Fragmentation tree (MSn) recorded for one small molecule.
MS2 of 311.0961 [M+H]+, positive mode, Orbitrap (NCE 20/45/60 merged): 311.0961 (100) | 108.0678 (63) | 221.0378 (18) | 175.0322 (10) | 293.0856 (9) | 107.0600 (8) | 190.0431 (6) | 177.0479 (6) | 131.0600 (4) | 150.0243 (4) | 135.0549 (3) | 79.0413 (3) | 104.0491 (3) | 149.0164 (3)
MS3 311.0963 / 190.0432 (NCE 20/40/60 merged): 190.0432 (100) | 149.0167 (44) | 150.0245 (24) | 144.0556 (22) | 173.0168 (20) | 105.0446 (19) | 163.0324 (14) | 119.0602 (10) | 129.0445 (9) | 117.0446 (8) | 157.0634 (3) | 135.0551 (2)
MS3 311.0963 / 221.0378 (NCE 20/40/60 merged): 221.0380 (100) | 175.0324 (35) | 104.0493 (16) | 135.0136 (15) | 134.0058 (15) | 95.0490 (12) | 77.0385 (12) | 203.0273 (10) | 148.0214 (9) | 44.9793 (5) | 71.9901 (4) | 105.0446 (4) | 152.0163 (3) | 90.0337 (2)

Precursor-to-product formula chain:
C16H15N4OS+, minus C7H7NO gives C9H8N3S+
Formula: C16H14N4OS
Smiles: O=C(NCc1ccncc1)c1csc(Nc2ccccc2)n1
